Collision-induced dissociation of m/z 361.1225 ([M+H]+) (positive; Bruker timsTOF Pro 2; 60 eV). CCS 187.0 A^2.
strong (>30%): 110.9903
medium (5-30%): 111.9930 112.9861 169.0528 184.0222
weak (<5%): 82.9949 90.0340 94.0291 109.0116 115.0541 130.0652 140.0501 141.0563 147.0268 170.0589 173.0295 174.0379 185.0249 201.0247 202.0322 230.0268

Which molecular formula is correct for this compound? C18H20N2O4S. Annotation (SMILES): COCC1CN(C(=O)c2cccc(NC(=O)c3cccs3)c2)CCO1.
